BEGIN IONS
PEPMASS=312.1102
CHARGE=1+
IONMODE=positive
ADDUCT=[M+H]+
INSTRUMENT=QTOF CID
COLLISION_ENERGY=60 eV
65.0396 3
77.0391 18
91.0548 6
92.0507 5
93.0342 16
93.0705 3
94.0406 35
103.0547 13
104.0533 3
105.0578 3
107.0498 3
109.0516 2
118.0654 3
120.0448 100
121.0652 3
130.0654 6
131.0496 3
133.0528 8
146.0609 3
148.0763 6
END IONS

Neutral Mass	311.1018
Fragments	133.0528 C6H5N4+, 120.0448 C7H6NO+, 103.0547 C8H7+, 93.0342 C6H5O+, 77.0391 C6H5+
Formula	C15H13N5O3
Groups	lactam; benzene ring; imidazole
Name	4-{[3-(1H-imidazol-2-yl)-1,2,4-oxadiazol-5-yl]methyl}-2-methyl-3,4-dihydro-2H-1,4-benzoxazin-3-one
Smiles	CC1Oc2ccccc2N(Cc2nc(-c3ncc[nH]3)no2)C1=O
